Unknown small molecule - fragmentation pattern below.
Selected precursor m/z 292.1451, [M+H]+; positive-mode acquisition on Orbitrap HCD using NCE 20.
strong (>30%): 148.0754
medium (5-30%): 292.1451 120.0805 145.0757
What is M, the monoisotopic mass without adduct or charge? 291.1372. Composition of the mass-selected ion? C18H18N3O+. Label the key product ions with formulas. 148.0754 C9H10NO+; 145.0757 C9H9N2+; 120.0805 C8H10N+. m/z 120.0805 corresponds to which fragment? C8H10N+. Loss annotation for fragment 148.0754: C9H8N2. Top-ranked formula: C18H17N3O. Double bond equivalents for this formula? 12. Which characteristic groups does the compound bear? amide, benzene ring, pyridine. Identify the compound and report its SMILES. O=C(CCCc1ccccn1)Nc1cnc2ccccc2c1.
